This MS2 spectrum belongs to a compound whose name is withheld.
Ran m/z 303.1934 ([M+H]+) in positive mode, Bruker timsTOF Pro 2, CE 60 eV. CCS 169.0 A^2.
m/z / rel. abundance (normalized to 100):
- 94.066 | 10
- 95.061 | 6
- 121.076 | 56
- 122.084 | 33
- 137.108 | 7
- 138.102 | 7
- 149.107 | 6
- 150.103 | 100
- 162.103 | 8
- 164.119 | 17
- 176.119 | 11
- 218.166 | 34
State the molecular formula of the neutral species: C15H22N6O. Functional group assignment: alcohol; aniline nitrogen; piperidine; pyrimidine. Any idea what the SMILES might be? CCc1nc(C)cc(N2CCCC(O)(Cn3ccnn3)C2)n1. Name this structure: 1-(2-ethyl-6-methylpyrimidin-4-yl)-3-[(1H-1,2,3-triazol-1-yl)methyl]piperidin-3-ol.
